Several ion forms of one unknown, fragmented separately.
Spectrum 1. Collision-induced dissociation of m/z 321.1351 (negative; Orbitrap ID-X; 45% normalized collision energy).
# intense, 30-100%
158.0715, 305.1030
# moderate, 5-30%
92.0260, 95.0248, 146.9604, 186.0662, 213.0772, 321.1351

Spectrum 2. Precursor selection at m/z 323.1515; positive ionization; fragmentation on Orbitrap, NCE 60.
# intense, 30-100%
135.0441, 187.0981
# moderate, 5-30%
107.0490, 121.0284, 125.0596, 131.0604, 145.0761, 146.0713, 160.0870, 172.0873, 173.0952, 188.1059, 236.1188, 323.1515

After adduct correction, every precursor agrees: 322.1424 from 321.1351 as [M-H]-, 322.1442 from 323.1515 as [M+H]+.
{"formula": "C18H18N4O2", "fragments": "from the [M-H]- precursor, 305.1030 C17H13N4O2-; 213.0772 C11H9N4O-; 186.0662 C10H8N3O-; 158.0715 C9H8N3-", "smiles": "COc1cccc(C(=O)NCc2ccnc(-c3cnn(C)c3)c2)c1"}
